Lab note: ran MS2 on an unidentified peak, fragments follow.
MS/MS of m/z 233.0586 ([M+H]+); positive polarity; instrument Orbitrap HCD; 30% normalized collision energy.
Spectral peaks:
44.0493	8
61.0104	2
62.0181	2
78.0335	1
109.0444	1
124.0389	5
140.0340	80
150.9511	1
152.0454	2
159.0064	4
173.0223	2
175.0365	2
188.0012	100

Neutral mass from [M+H]+: 233.0586 - 1.0073 = 232.0513 Da.
Candidates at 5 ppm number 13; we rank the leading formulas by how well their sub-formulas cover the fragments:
C8H12N2O4S -2.0 ppm, 94%
C6H14F2N2OS2 -1.0 ppm, 92%
C6H6F2N6O2 -3.0 ppm, 59%
Flag: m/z 124.0389 has no C6H14F2N2OS2-derived formula; C8H12N2O4S gives C6H6NO2+.
Fragment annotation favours C8H12N2O4S, with a -2.0 ppm error and RDBE of 4.
Taking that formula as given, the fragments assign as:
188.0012 C6H6NO4S+, loss of dimethylamine or ethylamine (C2H7N)
124.0389 C6H6NO2+, loss of C2H7NO2S
44.0493 C2H6N+, loss of C6H7NO4S
The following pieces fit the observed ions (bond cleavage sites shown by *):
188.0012 *S(=O)(=O)c1cc(C(=O)O)n(C)c1
124.0389 *c1cc(C(=O)O)n(C)c1
Final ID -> CN(C)S(=O)(=O)c1cc(C(=O)O)n(C)c1 | C8H12N2O4S
